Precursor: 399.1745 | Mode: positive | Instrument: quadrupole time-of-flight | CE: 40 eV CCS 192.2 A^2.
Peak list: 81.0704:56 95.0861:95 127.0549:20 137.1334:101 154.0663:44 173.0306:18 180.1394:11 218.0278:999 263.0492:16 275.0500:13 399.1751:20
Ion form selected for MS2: [M+H]+
What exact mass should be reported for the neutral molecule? 398.1664
What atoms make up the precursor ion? C22H27N2O3S+
Propose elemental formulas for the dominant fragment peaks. 218.0278 C11H8NO2S+, 137.1334 C10H17+, 95.0861 C7H11+
Composition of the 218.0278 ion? C11H8NO2S+
Identify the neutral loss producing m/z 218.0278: C11H19NO
Elemental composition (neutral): C22H26N2O3S
Unsaturation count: 11
Functional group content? amide, aniline nitrogen, sulfonamide, benzene ring, pyrrolidine
Candidate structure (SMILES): CC1(C)CC2CC(C)(CN2C(=O)CN2c3cccc4cccc(c34)S2(=O)=O)C1
